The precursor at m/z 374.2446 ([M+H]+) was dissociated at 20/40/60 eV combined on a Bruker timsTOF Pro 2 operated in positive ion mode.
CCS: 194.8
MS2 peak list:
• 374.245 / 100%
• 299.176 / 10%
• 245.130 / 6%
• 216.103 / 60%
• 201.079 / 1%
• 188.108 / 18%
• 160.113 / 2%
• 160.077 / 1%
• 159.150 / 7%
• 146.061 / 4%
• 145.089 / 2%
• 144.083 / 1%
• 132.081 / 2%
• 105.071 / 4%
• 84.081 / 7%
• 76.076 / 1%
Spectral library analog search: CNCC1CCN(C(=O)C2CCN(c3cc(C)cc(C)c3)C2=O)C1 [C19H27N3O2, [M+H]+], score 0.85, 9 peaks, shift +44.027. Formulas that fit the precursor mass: C14H31N9OS (+0.3 ppm), C21H31N3O3 (+2.1 ppm), C21H34ClF2N (+6.8 ppm), C19H30F3N3O (+8.6 ppm), C13H32FN5O6 (+9.8 ppm); 29 CHNOPSFCl formulas within 10 ppm. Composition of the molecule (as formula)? C21H31N3O3. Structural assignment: Cc1ccc(N2CCC(C(=O)N3CCC(OCCCN)CC3)C2=O)cc1C. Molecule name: 3-[4-(3-aminopropoxy)piperidine-1-carbonyl]-1-(3,4-dimethylphenyl)pyrrolidin-2-one.
